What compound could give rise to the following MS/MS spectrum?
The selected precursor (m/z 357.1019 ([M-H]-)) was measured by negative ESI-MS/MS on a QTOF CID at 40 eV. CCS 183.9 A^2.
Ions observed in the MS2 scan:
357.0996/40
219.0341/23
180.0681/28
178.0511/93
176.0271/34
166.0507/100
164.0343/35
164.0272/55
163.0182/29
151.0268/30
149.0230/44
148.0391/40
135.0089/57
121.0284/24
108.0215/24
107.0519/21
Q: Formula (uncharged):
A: C19H19ClN2O3
Q: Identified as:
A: N-[2-(7-chloro-1H-indol-3-yl)ethyl]-2,4-dimethoxybenzamide
Q: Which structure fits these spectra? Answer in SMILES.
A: COc1ccc(C(=O)NCCc2c[nH]c3c(Cl)cccc23)c(OC)c1
